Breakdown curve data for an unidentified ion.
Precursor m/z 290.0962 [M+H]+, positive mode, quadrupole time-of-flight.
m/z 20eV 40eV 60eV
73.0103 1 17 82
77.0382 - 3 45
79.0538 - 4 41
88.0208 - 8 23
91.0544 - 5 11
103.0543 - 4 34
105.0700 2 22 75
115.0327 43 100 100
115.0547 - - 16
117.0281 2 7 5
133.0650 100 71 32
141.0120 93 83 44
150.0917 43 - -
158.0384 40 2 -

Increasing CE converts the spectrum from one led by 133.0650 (C9H9O+) to one led by 115.0327 (C4H7N2S+).
Q: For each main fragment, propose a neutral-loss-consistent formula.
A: 158.0384 C5H8N3OS+, 150.0917 C9H12NO+, 141.0120 C5H5N2OS+, 133.0650 C9H9O+, 115.0547 C9H7+, 115.0327 C4H7N2S+, 105.0700 C8H9+, 103.0543 C8H7+
Q: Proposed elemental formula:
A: C14H15N3O2S
Q: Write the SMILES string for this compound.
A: Cc1cnc(NC(=O)NC2c3ccccc3CC2O)s1
